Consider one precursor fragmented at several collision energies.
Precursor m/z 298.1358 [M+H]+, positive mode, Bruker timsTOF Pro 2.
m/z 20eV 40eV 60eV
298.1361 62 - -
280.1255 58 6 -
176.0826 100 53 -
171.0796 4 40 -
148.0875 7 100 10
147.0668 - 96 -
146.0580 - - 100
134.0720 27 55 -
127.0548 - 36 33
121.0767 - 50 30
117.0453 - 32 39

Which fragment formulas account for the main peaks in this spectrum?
280.1255 C17H15FN3+; 176.0826 C9H10N3O+; 148.0875 C8H10N3+; 147.0668 C9H9NO+; 117.0453 C7H5N2+
Top-ranked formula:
C17H16FN3O
Give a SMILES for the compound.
Cc1ccnc(N2CC(O)CC2c2cccc(F)c2)c1C#N
Chemical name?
2-[2-(3-fluorophenyl)-4-hydroxypyrrolidin-1-yl]-4-methylpyridine-3-carbonitrile
